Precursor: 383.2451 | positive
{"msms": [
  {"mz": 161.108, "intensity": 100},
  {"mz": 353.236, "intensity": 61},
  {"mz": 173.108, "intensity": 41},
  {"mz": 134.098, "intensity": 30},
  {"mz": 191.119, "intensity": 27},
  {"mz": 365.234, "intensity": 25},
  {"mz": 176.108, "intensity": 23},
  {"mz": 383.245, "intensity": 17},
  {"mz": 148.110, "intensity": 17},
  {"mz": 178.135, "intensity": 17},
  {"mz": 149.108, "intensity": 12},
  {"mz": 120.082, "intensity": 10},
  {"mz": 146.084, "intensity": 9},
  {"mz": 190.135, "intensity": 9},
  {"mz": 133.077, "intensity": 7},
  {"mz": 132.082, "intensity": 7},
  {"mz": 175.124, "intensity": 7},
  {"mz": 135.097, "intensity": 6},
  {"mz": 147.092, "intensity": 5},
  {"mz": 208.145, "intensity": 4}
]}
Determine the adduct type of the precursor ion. [M+H]+. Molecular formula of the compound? C22H30N4O2. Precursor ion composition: C22H31N4O2+. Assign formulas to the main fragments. 365.234 C22H29N4O+, 353.236 C21H29N4O+, 191.119 C11H15N2O+, 178.135 C10H16N3+, 176.108 C11H14NO+, 173.108 C11H13N2+, 161.108 C10H13N2+, 134.098 C9H12N+. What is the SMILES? CN(C)c1cccc(CCC(=O)N2CCc3c(ncn3C)C23CCOCC3)c1. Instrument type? Bruker timsTOF Pro 2. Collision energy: 40 eV. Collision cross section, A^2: 189.8.
